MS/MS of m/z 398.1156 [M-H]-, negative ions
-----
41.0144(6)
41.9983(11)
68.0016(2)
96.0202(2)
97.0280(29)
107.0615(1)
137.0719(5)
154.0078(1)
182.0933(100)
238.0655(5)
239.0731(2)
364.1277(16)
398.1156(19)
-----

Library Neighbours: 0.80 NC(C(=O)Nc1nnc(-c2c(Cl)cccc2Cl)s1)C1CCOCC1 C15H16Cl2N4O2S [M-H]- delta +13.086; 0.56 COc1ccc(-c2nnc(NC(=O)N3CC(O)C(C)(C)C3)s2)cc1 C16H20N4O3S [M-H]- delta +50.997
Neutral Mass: 399.1228
Candidate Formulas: C18H20F3N3O2S (+0.1 ppm), C16H22F4NO4P (+1.6 ppm), C11H17F4N9OS (+4.0 ppm); 72 CHNOPSFCl formulas within 5 ppm
Formula: C18H20F3N3O2S
Fragments: 238.0655 C10H12N3O2S-; 137.0719 C7H9N2O-; 41.9983 CNO-; 41.0144 CHN2-
Diagnostic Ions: 41.9983 = cyanate
Smiles: c1cc(Cc2cnc(NC(=O)C(N)C3CCOCC3)s2)ccc1C(F)(F)F
Instrument: Orbitrap ID-X, MSn scans merged into one pseudo-MS2
Collision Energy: merged NCE 20/30/40/60
